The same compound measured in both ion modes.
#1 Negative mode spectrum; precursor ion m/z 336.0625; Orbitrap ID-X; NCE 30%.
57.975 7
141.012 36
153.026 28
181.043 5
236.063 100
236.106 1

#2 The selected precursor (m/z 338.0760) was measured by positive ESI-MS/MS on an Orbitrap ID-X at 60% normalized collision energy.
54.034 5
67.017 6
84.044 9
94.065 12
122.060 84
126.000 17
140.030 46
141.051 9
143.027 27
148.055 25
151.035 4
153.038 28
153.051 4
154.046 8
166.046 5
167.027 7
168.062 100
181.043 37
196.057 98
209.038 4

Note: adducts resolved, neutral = 337.0698 from 336.0625 as [M-H]-, 337.0687 from 338.0760 as [M+H]+.
Formula: C15H13F2N3O2S. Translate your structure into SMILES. Cc1cc(=O)n2c(n1)SCC2CC(=O)Nc1ccc(F)c(F)c1.
